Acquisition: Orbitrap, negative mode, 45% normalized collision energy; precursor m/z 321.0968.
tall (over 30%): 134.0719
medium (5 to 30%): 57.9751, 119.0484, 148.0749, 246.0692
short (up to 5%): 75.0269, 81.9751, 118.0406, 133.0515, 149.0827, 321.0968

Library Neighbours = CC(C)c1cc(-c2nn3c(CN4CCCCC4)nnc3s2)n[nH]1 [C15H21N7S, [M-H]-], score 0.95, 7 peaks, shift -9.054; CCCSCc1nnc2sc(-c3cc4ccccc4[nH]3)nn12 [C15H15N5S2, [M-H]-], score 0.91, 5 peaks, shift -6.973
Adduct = [M-H]-
Neutral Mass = 322.1034
Candidate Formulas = C9H15FN6O6 (+1.1 ppm), C13H18N6S2 (+2.0 ppm), C18H12F2N4 (+3.3 ppm), C11H20FN4O2PS (+3.8 ppm), C11H22Cl2F2N2O2 (+4.5 ppm); 33 CHNOPSFCl formulas within 5 ppm
Formula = C13H18N6S2
Smiles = s1c(-c2cc(C(C)C)[nH]n2)nn2c(CSCCC)nnc12
